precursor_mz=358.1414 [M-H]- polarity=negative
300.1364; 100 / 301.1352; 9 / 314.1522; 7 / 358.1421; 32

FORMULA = C18H21N3O5
NEUTRAL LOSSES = CO2 (carbon dioxide) to 314.1522
NAME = 2-{3-[3-methyl-1-(oxan-4-yl)-1H-pyrazole-5-amido]phenoxy}acetic acid
SMILES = Cc1cc(C(=O)Nc2cccc(OCC(=O)O)c2)n(C2CCOCC2)n1
INSTRUMENT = Bruker timsTOF Pro 2
COLLISION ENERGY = 20 eV
CCS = 188.4
